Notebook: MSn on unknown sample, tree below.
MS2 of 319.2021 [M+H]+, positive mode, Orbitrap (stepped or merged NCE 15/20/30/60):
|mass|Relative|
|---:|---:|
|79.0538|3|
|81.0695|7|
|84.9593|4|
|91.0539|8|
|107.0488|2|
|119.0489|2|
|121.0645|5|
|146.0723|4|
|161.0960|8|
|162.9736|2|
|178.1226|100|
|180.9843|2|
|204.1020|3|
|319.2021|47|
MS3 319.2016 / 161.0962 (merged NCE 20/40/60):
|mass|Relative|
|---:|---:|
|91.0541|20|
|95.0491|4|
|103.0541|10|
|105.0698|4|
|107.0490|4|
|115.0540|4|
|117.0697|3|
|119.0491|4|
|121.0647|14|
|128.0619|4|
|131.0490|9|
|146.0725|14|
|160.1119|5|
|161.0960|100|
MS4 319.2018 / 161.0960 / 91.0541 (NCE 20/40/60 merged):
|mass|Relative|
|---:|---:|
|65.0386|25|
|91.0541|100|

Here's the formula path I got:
C18H27N2O3+, minus C7H14N2O2 gives C11H13O+, minus C4H6O gives C7H7+
1. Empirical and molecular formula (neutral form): C18H26N2O3
2. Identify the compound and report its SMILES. c1cccc(OC)c1C1CCN(C(=O)NC2CCC(O)CC2)C1
